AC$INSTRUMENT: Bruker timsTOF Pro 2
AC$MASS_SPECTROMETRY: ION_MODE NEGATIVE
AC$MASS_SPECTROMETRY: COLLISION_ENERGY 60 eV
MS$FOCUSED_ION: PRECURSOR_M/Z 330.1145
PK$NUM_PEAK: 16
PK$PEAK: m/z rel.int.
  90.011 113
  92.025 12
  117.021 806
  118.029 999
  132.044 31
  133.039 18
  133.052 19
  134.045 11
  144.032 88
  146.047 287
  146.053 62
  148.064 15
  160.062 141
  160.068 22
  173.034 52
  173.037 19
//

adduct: [M-H]-
formula: C14H17N7OS
smiles: CN(CC(=O)N(C)Cc1csc(C)n1)c1ncnc2nc[nH]c12
